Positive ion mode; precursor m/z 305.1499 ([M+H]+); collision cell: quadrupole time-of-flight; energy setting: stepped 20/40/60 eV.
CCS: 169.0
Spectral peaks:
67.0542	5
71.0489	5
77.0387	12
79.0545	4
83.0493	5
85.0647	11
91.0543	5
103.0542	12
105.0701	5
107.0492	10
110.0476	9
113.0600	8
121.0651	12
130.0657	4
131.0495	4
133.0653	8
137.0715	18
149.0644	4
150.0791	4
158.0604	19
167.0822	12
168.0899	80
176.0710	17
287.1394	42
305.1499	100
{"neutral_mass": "304.1423", "precursor_ion": "C16H21N2O4+", "formula": "C16H20N2O4", "groups": "alcohol, benzene ring", "smiles": "OCCc1ccc(OCc2nnc(C3CCCOC3)o2)cc1"}
